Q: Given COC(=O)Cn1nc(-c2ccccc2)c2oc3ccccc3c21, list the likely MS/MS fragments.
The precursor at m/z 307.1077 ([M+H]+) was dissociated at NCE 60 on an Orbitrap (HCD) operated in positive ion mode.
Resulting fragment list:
'91.0542': 11,
'95.0491': 15,
'104.0494': 16,
'116.0494': 28,
'118.0651': 10,
'133.0284': 7,
'144.0443': 17,
'148.0518': 21,
'165.0699': 8,
'169.0397': 20 C10H5N2O+,
'187.0502': 9 C10H7N2O2+,
'191.0855': 12,
'219.0918': 8 C15H11N2+,
'220.0758': 22,
'246.0787': 7 C16H10N2O+,
'247.0865': 100 C16H11N2O+
